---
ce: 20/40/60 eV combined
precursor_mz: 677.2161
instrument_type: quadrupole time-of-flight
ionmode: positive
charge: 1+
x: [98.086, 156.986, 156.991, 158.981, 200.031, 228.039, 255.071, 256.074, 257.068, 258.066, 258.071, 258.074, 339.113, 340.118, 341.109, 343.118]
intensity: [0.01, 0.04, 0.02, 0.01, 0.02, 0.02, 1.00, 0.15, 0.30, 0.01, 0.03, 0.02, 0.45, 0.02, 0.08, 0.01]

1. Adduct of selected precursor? [2M+H]+
2. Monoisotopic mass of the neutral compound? 338.1058
3. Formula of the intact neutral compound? C14H16ClFN6O
4. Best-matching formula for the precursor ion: C28H33Cl2F2N12O2+
5. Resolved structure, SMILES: C1CN(C(=O)c2ccc(F)cc2Cl)CCN1Cc1nnnn1C
